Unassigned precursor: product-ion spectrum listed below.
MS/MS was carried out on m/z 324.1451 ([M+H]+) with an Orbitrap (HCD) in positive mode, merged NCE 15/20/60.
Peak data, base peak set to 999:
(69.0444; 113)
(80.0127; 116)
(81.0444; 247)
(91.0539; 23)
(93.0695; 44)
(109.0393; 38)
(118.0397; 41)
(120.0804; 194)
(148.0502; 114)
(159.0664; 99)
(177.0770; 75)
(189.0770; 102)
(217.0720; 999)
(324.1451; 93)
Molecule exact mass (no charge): 323.1382. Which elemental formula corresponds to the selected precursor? C17H18N5O2+. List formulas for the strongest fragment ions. 217.0720 C10H9N4O2+; 189.0770 C9H9N4O+; 177.0770 C8H9N4O+; 159.0664 C8H7N4+; 148.0502 C7H6N3O+; 120.0804 C8H10N+; 81.0444 C4H5N2+; 69.0444 C3H5N2+. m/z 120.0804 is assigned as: C8H10N+. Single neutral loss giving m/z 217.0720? C7H9N. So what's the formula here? C17H17N5O2. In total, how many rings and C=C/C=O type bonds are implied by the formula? 12. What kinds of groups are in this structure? amide; benzene ring; pyrazole; pyrimidine. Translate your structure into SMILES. Cc1cccc(NC(=O)COc2cc(-n3cccn3)nc(C)n2)c1.
